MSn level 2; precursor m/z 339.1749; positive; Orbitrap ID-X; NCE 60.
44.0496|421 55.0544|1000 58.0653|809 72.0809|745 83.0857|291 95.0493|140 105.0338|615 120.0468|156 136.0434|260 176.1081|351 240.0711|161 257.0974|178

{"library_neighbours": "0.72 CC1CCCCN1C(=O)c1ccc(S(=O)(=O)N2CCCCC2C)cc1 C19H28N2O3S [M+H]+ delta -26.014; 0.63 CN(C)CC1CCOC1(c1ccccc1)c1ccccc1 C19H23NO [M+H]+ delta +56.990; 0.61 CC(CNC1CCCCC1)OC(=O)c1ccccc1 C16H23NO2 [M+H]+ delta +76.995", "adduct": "[M+H]+", "candidate_formulas": "C7H22ClF3N10 (+2.0 ppm), C17H26N2O3S (+3.6 ppm), C16H28ClFO4 (+4.8 ppm); 22 CHNOPSFCl formulas within 5 ppm", "formula": "C17H26N2O3S", "rdbe": "6", "smiles": "CCN(CC)S(=O)(=O)c1ccc(C(=O)NC2CCCCC2)cc1"}
